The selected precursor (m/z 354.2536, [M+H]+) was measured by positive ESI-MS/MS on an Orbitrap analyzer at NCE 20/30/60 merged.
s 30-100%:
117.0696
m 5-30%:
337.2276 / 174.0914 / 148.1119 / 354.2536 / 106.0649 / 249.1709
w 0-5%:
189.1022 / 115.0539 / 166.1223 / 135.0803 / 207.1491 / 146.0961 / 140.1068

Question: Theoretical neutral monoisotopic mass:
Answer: 353.2467
Question: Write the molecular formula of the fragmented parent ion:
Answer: C22H32N3O+
Question: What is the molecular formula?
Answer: C22H31N3O
Question: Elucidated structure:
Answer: c1cccc2c1CC(N(C)C(=O)NCC1(N)C3CC4CC(C3)CC1C4)C2
